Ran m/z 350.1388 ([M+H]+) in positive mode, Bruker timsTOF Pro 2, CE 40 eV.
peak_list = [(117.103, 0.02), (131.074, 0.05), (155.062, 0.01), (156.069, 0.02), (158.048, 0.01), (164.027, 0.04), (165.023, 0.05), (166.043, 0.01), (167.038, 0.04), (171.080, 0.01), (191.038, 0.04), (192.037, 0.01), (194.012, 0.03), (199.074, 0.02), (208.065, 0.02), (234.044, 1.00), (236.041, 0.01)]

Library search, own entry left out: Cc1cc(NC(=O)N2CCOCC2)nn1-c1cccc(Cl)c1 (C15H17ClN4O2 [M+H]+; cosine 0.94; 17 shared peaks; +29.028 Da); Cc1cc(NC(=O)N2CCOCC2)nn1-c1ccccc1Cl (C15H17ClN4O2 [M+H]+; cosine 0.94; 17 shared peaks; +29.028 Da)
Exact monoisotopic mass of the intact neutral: 349.1306
Deduce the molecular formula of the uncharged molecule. C16H20ClN5O2
Looking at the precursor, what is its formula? C16H21ClN5O2+
Assign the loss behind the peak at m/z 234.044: C5H12N2O
Any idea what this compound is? 2-({[1-(2-chlorophenyl)-5-methyl-1H-pyrazol-3-yl]carbamoyl}amino)-N-propylacetamide
Proposed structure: CCCNC(=O)CNC(=O)Nc1cc(C)n(-c2ccccc2Cl)n1
